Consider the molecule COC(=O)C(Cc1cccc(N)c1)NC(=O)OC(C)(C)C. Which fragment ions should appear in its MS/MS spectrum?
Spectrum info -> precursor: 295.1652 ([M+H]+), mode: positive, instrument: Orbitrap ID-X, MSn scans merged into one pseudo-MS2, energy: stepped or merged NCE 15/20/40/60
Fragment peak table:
# Dominant
118.0650 [C8H8N+] 135.0915 [C8H11N2+] 195.1127 [C10H15N2O2+]
# Intermediate
65.0385 91.0541 [C7H7+] 93.0573 [C6H7N+] 106.0651 [C7H8N+] 108.0806 [C7H10N+]
